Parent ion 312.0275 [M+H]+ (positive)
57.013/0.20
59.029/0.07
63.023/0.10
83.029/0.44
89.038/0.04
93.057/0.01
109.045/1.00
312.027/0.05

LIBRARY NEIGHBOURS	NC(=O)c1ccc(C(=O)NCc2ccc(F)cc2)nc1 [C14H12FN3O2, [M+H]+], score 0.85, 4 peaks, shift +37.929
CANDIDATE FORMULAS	C12H10FN3O2S2 (+1.2 ppm), C9H11F2N3O3S2 (-2.5 ppm), C9H14ClF4NS2 (+3.2 ppm); 42 CHNOPSFCl formulas within 5 ppm
FORMULA	C12H10FN3O2S2
FRAGMENTS	109.045 C7H6F+; 89.038 C7H5+
DIAGNOSTIC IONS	109.045 = fluorobenzyl
GROUPS	carbamate, thioether, benzene ring, aryl fluoride
SMILES	O=C1OCCN1c1nnc(SCc2ccc(F)cc2)s1
INSTRUMENT	Orbitrap ID-X, MSn scans merged into one pseudo-MS2
COLLISION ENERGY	NCE 20/30/40/60 merged
